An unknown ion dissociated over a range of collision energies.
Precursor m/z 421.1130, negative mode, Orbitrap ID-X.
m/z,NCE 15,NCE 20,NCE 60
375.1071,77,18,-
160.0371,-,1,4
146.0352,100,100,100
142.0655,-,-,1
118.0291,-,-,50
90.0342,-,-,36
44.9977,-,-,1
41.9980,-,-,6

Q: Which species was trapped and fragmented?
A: [M+HCOO]-
Q: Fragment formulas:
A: 375.1071 C18H14F3N4O2-; 118.0291 C7H4NO-; 90.0342 C6H4N-
Q: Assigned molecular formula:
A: C18H15F3N4O2
Q: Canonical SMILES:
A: O=C(CCCn1nnc2ccccc2c1=O)Nc1ccc(C(F)(F)F)cc1
